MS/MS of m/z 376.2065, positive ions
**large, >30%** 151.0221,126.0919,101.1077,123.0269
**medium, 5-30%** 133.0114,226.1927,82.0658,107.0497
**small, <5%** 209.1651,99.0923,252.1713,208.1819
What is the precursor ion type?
[M+H]+
From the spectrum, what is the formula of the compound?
C20H29N3O2S
Fragmentation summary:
151.0221 C8H7OS+; 133.0114 C8H5S+; 126.0919 C7H12NO+; 123.0269 C7H7S+; 101.1077 C5H13N2+
Functional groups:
amide; tertiary amine; piperidine; piperazine; thiophene
Structure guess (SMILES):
CN1CCN(C(=O)CC2CCN(C(=O)C3CC3c3ccsc3)CC2)CC1
Instrument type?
Bruker timsTOF Pro 2
CE:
40 eV
Collision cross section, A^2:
184.8
